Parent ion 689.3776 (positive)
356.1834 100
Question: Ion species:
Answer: [2M+Na]+
Question: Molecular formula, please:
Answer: C19H27NO4
Question: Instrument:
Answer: Bruker timsTOF Pro 2
Question: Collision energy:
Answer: 40 eV
Question: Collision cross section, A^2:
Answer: 245.8
